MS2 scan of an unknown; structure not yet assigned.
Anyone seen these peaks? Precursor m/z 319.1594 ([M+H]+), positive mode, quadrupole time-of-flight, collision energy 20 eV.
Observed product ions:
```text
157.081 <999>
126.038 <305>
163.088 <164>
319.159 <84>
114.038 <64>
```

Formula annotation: C16H22N4OS
Structural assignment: CCc1cnc(CN(C)C(=O)NCCc2ccc(C)nc2)s1
